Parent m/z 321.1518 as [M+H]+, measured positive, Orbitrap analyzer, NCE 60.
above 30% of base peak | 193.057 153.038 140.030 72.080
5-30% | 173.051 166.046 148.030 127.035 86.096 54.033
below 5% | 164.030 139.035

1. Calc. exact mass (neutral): 320.1449
2. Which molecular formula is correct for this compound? C16H18F2N4O
3. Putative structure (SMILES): c1cc(CN2CC(=O)N(C)C(C)C2)nn1-c1c(F)cccc1F
